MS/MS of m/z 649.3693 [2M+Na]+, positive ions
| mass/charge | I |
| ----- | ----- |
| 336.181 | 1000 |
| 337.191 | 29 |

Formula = C17H23N5O
Precursor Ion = C34H46N10NaO2+
Fragments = 336.181 C17H23N5NaO+
Instrument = Bruker timsTOF Pro 2
Collision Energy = 20 eV
Ccs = 240.1
